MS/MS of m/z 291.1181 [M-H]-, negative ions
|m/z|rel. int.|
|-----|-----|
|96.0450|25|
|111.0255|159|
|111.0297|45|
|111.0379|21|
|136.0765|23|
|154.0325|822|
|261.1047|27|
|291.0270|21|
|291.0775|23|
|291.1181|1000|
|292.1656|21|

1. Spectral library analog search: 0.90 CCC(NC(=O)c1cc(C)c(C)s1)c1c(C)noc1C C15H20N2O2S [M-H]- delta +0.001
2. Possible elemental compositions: C23H16 (+0.6 ppm), C15H17F5 (+1.1 ppm), C15H20N2O2S (+2.8 ppm), C17H18F2O2 (-7.2 ppm); 29 CHNOPSFCl formulas within 10 ppm
3. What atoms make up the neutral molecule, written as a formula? C15H20N2O2S
4. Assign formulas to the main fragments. 154.0325 C7H8NOS-, 111.0297 C6H7S-
5. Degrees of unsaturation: 7
6. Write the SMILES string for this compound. CCc1ccsc1C(=O)NC(C)(C)c1c(C)noc1C
7. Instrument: Bruker timsTOF Pro 2
8. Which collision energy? 20 eV
9. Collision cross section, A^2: 168.4
